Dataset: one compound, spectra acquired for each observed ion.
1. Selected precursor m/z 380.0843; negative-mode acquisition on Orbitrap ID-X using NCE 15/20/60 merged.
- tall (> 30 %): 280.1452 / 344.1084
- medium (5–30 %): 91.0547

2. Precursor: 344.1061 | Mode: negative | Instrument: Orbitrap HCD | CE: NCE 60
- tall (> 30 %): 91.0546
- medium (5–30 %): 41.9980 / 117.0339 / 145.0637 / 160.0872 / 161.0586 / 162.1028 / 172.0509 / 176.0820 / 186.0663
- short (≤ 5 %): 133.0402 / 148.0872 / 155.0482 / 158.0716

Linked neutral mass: 345.1149 from 380.0843 as [M+Cl]-, 345.1134 from 344.1061 as [M-H]-
Elemental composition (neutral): C17H19N3O3S. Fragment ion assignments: from the [M-H]- precursor, 162.1028 C9H12N3-, 160.0872 C9H10N3-, 117.0339 C8H5O-, 91.0546 C7H7-, 41.9980 CNO-. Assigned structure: Cc1cc2c(cc1NC(=O)Cc1ccccc1)N(C)S(=O)(=O)N2C.
